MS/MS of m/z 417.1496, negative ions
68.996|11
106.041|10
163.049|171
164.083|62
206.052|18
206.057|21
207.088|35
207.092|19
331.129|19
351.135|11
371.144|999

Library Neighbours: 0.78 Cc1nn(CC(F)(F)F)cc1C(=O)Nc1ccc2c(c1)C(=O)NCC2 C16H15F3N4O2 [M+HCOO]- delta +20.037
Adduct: [M+HCOO]-
Neutral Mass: 372.1522
Formula: C15H19F3N6O2
Groups: amide; methoxy; pyrazole; trifluoromethyl
Smiles: COCc1nc2n(n1)CC(NC(=O)c1cn(CC(F)(F)F)nc1C)CC2
Instrument: Bruker timsTOF Pro 2
Collision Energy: stepped 20/40/60 eV
Ccs: 201.2
